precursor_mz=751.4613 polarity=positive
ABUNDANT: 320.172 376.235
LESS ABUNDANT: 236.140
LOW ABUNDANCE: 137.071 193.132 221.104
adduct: [2M+H]+
formula: C19H29N5O3
smiles: COC1CC(c2nnc(C)o2)N(C(=O)c2cc(C(C)C)n(C(C)(C)C)n2)C1
instrument: Bruker timsTOF Pro 2
collision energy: 40 eV
ccs: 268.3
